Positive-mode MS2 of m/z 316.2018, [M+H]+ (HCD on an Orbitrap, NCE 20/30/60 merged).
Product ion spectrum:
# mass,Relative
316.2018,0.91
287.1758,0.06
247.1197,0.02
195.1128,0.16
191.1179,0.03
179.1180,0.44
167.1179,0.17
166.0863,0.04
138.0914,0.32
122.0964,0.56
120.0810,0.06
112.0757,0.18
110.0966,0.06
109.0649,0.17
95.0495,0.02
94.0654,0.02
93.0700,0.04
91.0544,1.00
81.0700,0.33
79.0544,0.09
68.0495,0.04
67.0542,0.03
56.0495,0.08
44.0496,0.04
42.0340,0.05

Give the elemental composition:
C18H25N3O2
Deduced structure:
CN(Cc1ccccc1)C(=O)CNC(=O)C1CC12CCNCC2
